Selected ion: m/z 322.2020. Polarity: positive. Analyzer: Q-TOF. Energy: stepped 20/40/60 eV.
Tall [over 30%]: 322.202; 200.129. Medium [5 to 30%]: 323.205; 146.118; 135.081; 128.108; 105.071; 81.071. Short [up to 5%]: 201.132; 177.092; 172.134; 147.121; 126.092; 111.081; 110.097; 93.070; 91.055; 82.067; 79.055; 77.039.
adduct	[M+H]+
formula	C18H27NO4
smiles	Cc1ccc(OCCC(=O)N2CC(CO)C(CCO)C2)cc1C
